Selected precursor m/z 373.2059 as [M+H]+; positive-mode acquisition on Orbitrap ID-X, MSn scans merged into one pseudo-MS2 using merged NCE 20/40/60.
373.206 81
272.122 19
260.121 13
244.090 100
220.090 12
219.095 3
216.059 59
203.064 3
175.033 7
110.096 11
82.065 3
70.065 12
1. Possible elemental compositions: C20H28N4OS (+0.6 ppm), C15H31F2N2O4P (-0.9 ppm), C25H25FN2 (-4.2 ppm); 33 CHNOPSFCl formulas within 5 ppm
2. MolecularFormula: C20H28N4OS
3. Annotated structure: Cc1nc(NC2CCN(C3CCOCC3)C2)c2c3c(sc2n1)CCCC3
